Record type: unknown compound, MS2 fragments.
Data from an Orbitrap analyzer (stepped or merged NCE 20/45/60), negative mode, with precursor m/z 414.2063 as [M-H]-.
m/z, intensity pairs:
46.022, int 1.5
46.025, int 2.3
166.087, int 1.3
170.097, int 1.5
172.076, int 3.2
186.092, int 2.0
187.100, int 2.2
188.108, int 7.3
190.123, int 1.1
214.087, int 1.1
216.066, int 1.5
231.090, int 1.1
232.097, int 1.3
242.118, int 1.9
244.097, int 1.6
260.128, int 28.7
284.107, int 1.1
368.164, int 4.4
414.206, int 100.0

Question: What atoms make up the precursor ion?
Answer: C27H28NO3-
Question: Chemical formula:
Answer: C27H29NO3
Question: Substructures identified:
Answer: ester; ketone; benzene ring
Question: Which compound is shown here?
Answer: ITD-1
Question: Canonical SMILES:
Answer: CCOC(=O)C1=C(C)NC2=C(C(=O)CC(C)(C)C2)C1c1ccc(-c2ccccc2)cc1
